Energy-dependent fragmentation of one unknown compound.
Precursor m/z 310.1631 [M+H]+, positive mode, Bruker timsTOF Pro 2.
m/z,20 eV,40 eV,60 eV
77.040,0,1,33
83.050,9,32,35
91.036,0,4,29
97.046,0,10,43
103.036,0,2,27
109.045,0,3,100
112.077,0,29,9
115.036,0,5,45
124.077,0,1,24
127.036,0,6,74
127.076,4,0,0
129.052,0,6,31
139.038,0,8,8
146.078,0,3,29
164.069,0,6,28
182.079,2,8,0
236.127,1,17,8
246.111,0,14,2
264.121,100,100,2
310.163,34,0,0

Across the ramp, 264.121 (C12H17F3NO2+) is the base peak at the low end and 109.045 (C4H7F2O+) at the high end.
FRAGMENTS	264.121 C12H17F3NO2+; 236.127 C11H17F3NO+; 164.069 C7H9F3N+; 146.078 C7H10F2N+; 129.052 C4H8F3O+; 127.036 C4H6F3O+; 115.036 C6H5F2+; 112.077 C6H10NO+
FORMULA	C14H22F3NO3
SMILES	CCOCC1(C(=O)N2CCCC(O)(C(F)(F)F)CC2)CC1
